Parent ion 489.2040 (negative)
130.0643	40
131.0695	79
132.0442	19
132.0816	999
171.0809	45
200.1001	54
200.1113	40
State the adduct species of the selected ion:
[2M-H]-
Molecular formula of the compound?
C14H15NO3
Top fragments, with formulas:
171.0809 C12H11O-, 132.0816 C9H10N-, 130.0643 C9H8N-
2D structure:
CC1CN(C(=O)C2(C(=O)O)CC2)c2ccccc21
Which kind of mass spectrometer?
Bruker timsTOF Pro 2
CE:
60 eV
Collision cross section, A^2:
217.7
